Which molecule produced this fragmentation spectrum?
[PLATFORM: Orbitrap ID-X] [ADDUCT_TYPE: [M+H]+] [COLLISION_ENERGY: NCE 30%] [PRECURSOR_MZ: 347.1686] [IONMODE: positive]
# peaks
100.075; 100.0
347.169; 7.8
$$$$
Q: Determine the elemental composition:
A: C15H21F3N4O2
Q: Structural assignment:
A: O=C(CN1CCOCC1)N1CCC(n2ccc(C(F)(F)F)n2)CC1
